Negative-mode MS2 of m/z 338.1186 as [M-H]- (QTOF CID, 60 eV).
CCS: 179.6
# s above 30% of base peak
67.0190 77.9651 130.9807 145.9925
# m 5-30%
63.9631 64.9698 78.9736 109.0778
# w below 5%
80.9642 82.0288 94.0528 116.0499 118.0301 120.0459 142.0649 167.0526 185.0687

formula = C15H21N3O4S
smiles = Cc1nn(C)c(C)c1C1OCCC1CNS(=O)(=O)c1ccoc1
